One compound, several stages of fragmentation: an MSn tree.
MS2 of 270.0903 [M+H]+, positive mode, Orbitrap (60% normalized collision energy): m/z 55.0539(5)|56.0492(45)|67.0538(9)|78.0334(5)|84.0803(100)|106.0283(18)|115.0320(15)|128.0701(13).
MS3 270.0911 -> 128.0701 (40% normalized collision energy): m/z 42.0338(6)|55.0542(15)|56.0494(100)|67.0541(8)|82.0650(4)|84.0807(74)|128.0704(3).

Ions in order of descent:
C11H16N3O3S+ -(C5H6N2OS)-> C6H10NO2+
{"formula": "C11H15N3O3S", "smiles": "C(=O)(c1snnc1CC)N1CCCC(C(=O)O)C1"}
